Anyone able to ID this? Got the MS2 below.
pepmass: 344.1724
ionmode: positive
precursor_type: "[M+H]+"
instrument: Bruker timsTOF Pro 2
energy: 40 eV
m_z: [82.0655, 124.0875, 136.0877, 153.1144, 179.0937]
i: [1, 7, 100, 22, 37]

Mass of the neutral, [M+H]+ basis: 344.1724 - 1.0073 = 343.1651 Da
Elemental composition C17H21N5O3 (+2.0 ppm, RDBE 10), picked from 42 formulas within 10 ppm.
My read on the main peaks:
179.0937 C8H11N4O+, loss of C9H11NO2
153.1144 C7H13N4+, loss of C10H9NO3
136.0877 C7H10N3+, loss of C10H12N2O3
124.0875 C6H10N3+, loss of C11H12N2O3
Portions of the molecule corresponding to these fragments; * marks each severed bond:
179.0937 *C(=O)NCc1nnc2n1CCCC2
153.1144 *NCc1nnc2n1CCCC2
136.0877 *Cc1nnc2n1CCCC2
124.0875 *c1nnc2n1CCCC2
Formula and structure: C17H21N5O3; O=C(NCc1nnc2n1CCCC2)NCC1COc2ccccc2O1
